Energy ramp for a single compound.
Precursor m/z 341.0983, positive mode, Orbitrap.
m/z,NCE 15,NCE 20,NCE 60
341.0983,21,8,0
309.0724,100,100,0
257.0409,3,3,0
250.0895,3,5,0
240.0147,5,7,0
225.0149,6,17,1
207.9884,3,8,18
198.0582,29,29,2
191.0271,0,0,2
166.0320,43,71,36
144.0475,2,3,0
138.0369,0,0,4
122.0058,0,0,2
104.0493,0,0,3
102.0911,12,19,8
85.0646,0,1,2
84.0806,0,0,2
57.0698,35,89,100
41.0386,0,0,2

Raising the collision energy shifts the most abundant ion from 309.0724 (C14H17N2O2S2+) to 57.0698 (C4H9+).
1. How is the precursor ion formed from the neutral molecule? [M+H]+
2. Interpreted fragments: 309.0724 C14H17N2O2S2+; 225.0149 C9H9N2OS2+; 207.9884 C9H6NOS2+; 198.0582 C9H12NO2S+; 166.0320 C8H8NOS+; 102.0911 C5H12NO+; 57.0698 C4H9+
3. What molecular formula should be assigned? C15H20N2O3S2
4. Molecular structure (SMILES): COC(=O)c1c(NC(=S)NC(=O)C(C)(C)C)sc2c1CCC2
